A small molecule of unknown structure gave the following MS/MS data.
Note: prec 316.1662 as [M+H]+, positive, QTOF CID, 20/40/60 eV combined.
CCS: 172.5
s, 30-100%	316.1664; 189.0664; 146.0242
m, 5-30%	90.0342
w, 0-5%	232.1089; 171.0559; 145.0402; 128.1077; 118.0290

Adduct [M+H]+ -> M = 316.1662 - 1.0073 = 315.1589 Da
Candidates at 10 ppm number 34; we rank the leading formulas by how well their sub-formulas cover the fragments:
C17H21N3O3 +2.0 ppm, 100%
C10H21N9OS -0.2 ppm, 97%
C12H22ClN7O +4.7 ppm, 96%
The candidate C17H21N3O3 wins on explained fragment intensity; error +2.0 ppm, RDBE 9.
Diagnostic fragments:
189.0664 C10H9N2O2+, loss of C7H13NO
145.0402 C8H5N2O+, loss of C9H17NO2
128.1077 C7H14NO+, loss of C10H8N2O2
This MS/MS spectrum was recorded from O=c1c2ccccc2nc(N2CCOCC3(CC3)C2)n1CCO, which has the formula C17H21N3O3.
